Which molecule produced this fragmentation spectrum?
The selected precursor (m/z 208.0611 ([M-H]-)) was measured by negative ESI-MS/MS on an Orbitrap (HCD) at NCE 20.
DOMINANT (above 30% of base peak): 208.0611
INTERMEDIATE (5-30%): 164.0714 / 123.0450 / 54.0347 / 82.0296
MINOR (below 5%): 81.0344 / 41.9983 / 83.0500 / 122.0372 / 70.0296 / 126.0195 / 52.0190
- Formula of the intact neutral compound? C10H11NO4
- Can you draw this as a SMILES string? Cc1ccoc1C(=O)NC1(C(=O)O)CC1
